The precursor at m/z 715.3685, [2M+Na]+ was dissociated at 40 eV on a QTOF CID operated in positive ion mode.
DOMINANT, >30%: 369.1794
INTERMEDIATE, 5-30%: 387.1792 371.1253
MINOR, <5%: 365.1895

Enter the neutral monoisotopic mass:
346.1893
Chemical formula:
C19H26N2O4
Exercise: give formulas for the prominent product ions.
369.1794 C19H26N2NaO4+
